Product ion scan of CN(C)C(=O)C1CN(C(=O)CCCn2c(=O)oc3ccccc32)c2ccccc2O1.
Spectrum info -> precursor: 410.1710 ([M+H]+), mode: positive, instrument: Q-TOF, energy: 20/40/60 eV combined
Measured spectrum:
# TALL (above 30% of base peak)
148.040 [C8H6NO2+] 176.071 [C10H10NO2+] 204.066 [C11H10NO3+] 207.114 [C11H15N2O2+]
# MEDIUM (5-30%)
77.039 [C6H5+] 100.076 [C5H10NO+] 104.050 [C7H6N+] 106.065 [C7H8N+] 134.061 [C8H8NO+] 136.040 [C7H6NO2+] 160.076 [C10H10NO+] 410.171 [C22H24N3O5+]
# SHORT (below 5%)
108.044 [C6H6NO+] 117.057 [C8H7N+] 132.045 [C8H6NO+]
